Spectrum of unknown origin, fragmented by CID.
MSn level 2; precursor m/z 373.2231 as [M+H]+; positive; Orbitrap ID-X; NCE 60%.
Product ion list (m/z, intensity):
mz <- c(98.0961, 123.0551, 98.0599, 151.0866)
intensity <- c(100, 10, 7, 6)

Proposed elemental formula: C20H28N4O3
Structural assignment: CN1CC(C(=O)N2CCC(COc3cc(C4CCC4)ncn3)CC2)CC1=O
